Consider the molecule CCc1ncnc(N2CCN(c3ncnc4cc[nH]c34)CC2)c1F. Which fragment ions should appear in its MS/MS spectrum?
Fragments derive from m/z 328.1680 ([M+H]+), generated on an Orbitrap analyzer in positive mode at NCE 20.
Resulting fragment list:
[[161.0817 0.08] [168.0928 0.05] [328.1678 1.00]]
